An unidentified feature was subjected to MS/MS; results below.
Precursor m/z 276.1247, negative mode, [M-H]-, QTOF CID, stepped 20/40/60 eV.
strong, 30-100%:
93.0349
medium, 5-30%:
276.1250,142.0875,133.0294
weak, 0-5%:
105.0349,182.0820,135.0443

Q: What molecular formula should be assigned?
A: C15H19NO4
Q: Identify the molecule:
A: 3-methyl-1-(2-phenoxyacetyl)piperidine-2-carboxylic acid
Q: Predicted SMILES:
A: CC1CCCN(C(=O)COc2ccccc2)C1C(=O)O
